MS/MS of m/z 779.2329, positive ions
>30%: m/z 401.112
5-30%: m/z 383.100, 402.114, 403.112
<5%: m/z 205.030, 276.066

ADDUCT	[2M+Na]+
NEUTRAL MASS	378.1214
FORMULA	C19H20F2N2O2S
INSTRUMENT	Bruker timsTOF Pro 2
COLLISION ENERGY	60 eV
CCS	268.8
